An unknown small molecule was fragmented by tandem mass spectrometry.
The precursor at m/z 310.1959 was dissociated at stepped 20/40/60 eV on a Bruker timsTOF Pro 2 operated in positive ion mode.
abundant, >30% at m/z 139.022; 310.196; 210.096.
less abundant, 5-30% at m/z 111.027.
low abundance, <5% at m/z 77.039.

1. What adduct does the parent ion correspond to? [M+H]+
2. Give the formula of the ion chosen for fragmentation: C16H28N3OS+
3. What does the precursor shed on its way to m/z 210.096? C5H12N2
4. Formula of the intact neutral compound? C16H27N3OS
5. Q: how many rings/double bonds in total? 5
6. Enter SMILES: Cc1cc(C(=O)NCC(C)CN2CCN(C)CC2)c(C)s1
